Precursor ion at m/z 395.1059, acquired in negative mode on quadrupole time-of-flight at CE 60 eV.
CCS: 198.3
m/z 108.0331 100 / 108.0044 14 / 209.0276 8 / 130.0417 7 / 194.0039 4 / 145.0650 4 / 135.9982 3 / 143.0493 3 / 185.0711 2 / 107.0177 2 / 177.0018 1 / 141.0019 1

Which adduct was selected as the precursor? [M-H]-. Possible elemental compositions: C15H23Cl2FN4O3 (+0.1 ppm), C21H20N2O4S (-3.0 ppm), C19H19F3N2O2S (+3.1 ppm); 190 CHNOPSFCl formulas within 10 ppm. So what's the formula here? C21H20N2O4S. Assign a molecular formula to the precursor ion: C21H19N2O4S-. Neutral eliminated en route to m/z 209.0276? C11H10N2O. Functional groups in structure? amide, sulfone, benzene ring, pyridine. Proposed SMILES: O=S(=O)(CCC)c1ccccc1C(=O)Nc1ccc(Oc2ccccc2)cn1.
